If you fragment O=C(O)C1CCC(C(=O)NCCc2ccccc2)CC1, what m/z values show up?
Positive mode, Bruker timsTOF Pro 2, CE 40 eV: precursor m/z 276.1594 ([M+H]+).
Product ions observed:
77.0389 121
79.0547 233
81.0703 480
103.0551 112
105.0707 999
109.0660 46
